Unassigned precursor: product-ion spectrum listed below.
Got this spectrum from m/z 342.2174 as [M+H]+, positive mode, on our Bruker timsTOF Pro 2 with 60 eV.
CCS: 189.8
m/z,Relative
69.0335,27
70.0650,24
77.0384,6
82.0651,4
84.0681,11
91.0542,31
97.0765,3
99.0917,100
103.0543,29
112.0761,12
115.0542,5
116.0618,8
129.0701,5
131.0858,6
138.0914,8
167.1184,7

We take [M+H]+, so the intact neutral weighs 342.2174 - 1.0073 = 341.2101 Da.
10 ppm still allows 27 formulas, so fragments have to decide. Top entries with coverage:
C20H27N3O2 -0.6 ppm, 100%
C13H24FN9O +3.9 ppm, 100%
C17H28FN3O3 -3.9 ppm, 97%
C16H23N9 +7.3 ppm, 81%
Tied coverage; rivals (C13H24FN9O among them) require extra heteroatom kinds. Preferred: C20H27N3O2, -0.6 ppm, RDBE 9.
Main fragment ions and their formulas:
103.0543 C8H7+, loss of C12H21N3O2
99.0917 C5H11N2+, loss of C15H17NO2
91.0542 C7H7+, loss of C13H21N3O2
70.0650 C4H8N+, loss of C16H20N2O2
69.0335 C4H5O+, loss of C16H23N3O
Conclusion: 2-(4-cyclopropanecarbonylpiperazin-1-yl)-N-[(1-phenylcyclopropyl)methyl]acetamide, C20H27N3O2, O=C(CN1CCN(C(=O)C2CC2)CC1)NCC1(c2ccccc2)CC1.
